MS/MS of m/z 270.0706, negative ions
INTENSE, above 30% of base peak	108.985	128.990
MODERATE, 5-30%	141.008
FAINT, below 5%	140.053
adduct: [M-H]-
neutral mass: 271.0775
formula: C13H15ClFNO2
precursor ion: C13H14ClFNO2-
fragments: 128.990 C6H3ClF-; 108.985 C6H2Cl-
smiles: O=C(O)C1CCCCN1Cc1ccc(Cl)cc1F
instrument: Bruker timsTOF Pro 2
collision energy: 60 eV
